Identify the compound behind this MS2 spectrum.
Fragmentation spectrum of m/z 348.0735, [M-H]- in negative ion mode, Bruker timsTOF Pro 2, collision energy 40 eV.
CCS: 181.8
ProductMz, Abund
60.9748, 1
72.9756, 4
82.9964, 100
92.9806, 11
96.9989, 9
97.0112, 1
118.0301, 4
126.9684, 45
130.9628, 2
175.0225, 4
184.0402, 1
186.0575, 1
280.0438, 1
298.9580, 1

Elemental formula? C17H19NO3S2. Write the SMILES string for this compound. COc1ccc(C(NC(=O)CS(=O)c2cccs2)C2CC2)cc1.
